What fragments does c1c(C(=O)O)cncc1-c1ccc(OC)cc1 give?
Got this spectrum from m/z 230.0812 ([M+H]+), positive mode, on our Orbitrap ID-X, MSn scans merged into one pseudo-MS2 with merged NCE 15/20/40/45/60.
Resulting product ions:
5-30%: 115.0542,117.0572,142.0650,143.0728,161.0470,215.0576 | 30-100%: 187.0626,230.0810
